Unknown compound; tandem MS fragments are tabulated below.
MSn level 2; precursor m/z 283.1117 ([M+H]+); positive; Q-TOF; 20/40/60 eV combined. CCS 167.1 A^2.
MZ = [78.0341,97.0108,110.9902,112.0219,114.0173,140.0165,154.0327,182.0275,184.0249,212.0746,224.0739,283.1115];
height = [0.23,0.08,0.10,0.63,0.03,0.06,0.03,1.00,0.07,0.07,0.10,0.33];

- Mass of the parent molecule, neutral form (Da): 282.1038
- Can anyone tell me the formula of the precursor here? C13H19N2O3S+
- Major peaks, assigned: 224.0739 C11H14NO2S+, 182.0275 C8H8NO2S+, 112.0219 C5H6NS+, 110.9902 C5H3OS+, 78.0341 C5H4N+
- m/z 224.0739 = C11H14NO2S+
- Single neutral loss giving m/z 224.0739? C2H5NO
- Give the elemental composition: C13H18N2O3S
- How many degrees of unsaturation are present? 6
- What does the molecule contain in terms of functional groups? amide; thiophene
- Deduced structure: CC(=O)NCc1ccc(C(=O)NC2CCCOC2)s1
